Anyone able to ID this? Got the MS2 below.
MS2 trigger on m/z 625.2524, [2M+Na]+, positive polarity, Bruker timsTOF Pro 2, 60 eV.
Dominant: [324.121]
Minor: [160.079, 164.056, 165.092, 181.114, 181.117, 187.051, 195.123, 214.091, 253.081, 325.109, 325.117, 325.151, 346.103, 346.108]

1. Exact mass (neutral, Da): 301.1314
2. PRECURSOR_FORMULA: C34H38N2NaO8+
3. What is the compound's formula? C17H19NO4
4. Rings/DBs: 9
5. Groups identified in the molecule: carboxylic acid; amide; benzene ring; furan
6. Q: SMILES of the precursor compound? CC(C)c1cccc(-c2ccc(C(=O)NCCC(=O)O)o2)c1
7. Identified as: 3-({5-[3-(propan-2-yl)phenyl]furan-2-yl}formamido)propanoic acid
